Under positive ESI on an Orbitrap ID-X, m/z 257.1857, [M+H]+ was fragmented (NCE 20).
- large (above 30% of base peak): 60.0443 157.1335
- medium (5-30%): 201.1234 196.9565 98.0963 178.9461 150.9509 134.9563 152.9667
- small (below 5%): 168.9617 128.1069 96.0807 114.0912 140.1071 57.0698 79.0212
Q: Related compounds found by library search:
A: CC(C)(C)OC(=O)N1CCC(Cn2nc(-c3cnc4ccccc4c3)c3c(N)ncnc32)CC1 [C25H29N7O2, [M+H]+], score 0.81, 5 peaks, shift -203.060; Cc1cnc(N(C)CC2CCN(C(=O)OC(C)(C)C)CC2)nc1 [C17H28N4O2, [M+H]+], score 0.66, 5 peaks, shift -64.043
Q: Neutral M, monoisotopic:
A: 256.1787
Q: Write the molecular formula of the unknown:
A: C13H24N2O3
Q: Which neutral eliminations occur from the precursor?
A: C4H8 (butene) to 201.1234; C5H8O2 (a Boc group, as isobutene + CO2) to 157.1335
Q: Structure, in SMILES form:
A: CC(C)(C)OC(=O)N1CCC2(CC1)CC(N)CO2
